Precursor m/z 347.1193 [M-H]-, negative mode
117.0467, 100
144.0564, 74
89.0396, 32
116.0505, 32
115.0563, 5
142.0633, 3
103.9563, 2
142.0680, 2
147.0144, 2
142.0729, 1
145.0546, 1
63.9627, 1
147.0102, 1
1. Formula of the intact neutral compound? C16H20N4O3S
2. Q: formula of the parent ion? C16H19N4O3S-
3. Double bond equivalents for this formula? 9
4. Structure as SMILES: CC(C)S(=O)(=O)CC(=O)N1CC(n2cc(-c3ccccc3)nn2)C1
5. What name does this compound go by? 1-[3-(4-phenyl-1H-1,2,3-triazol-1-yl)azetidin-1-yl]-2-(propane-2-sulfonyl)ethan-1-one
6. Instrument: Bruker timsTOF Pro 2
7. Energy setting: 60 eV
8. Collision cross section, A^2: 183.2
